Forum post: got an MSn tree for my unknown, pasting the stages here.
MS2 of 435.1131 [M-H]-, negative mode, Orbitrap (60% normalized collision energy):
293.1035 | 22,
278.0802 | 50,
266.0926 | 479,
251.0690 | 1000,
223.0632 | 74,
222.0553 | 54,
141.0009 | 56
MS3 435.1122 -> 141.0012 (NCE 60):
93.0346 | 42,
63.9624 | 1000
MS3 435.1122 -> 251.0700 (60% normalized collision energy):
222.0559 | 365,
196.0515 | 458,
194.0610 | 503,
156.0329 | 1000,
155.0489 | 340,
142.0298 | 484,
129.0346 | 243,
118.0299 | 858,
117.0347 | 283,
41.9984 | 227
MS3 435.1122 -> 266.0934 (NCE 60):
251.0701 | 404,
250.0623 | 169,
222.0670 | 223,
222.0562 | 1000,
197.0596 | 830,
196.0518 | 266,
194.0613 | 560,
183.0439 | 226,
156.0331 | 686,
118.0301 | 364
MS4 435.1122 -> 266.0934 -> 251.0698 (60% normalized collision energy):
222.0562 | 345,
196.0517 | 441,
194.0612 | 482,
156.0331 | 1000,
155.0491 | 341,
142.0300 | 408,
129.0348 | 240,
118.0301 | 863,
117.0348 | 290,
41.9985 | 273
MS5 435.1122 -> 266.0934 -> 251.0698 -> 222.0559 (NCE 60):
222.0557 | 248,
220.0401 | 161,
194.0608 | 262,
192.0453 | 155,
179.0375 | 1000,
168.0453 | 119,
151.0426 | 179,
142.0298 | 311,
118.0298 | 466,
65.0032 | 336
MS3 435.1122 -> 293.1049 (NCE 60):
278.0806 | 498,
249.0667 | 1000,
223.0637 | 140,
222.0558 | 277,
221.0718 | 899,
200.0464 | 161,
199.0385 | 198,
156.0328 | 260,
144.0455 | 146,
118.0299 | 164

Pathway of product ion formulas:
C22H19N4O4S- -(C16H14N4O2)-> C6H5O2S-
C22H19N4O4S- -(C8H10NO2S)-> C14H9N3O2-
C22H19N4O4S- -(C7H7NO2S)-> C15H12N3O2- -(CH3)-> C14H9N3O2- -(HN2)-> C14H8NO2-
C22H19N4O4S- -(C6H6O2S)-> C16H13N4O2-
{"formula": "C22H20N4O4S", "smiles": "COc1ccc(-c2cc3nc4c(c(=O)n3[nH]2)CN(S(=O)(=O)c2ccccc2)CC4)cc1", "name": "2-(4-methoxyphenyl)-7-(phenylsulfonyl)-5,6,7,8-tetrahydropyrazolo[1,5-a]pyrido[4,3-d]pyrimidin-9(1H)-one"}
